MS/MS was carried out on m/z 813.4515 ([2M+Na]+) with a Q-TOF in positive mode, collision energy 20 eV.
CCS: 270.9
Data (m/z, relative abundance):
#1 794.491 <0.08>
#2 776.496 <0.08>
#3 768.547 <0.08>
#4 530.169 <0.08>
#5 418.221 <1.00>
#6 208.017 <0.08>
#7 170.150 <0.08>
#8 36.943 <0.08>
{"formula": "C22H29N5O2", "smiles": "Cc1nc(C2CCCCN2C(=O)C2CCCN(C(=O)Cc3ccccc3)C2)n[nH]1"}
